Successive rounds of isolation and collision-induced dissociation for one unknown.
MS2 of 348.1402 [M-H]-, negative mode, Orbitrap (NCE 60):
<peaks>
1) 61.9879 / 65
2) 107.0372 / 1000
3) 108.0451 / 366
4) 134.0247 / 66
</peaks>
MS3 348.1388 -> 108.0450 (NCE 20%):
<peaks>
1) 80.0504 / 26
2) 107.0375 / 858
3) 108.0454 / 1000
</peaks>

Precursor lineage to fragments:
C22H19FNO2- -(C16H13FO)-> C6H6NO-
Candidate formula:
C22H20FNO2
Structural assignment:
O=C(CCCc1ccc(-c2ccccc2F)cc1)Nc1ccc(O)cc1
Which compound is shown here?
CMPD1
